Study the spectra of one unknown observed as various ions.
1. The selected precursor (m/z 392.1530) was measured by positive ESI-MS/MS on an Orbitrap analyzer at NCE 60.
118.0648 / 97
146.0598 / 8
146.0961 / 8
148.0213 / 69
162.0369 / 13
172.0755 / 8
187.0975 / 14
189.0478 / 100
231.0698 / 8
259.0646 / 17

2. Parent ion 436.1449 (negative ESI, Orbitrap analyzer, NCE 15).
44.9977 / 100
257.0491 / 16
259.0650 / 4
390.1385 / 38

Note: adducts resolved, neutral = 391.1457 from 392.1530 as [M+H]+; 391.1467 from 436.1449 as [M+HCOO]-.
Question: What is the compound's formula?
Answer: C21H21N5OS
Question: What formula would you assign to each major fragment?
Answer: from the [M+HCOO]- precursor, 390.1385 C21H20N5OS-, 259.0650 C12H11N4OS-, 257.0491 C12H9N4OS-
Question: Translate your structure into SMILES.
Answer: C1Cn2c(SCC(=O)N3CCCc4ccccc43)nnc2N1c1ccccc1
